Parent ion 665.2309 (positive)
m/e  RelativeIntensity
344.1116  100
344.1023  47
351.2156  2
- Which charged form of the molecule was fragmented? [2M+Na]+
- Assigned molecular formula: C15H14F3N5
- Instrument: Bruker timsTOF Pro 2
- Which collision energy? 20 eV
- CCS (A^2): 257.7
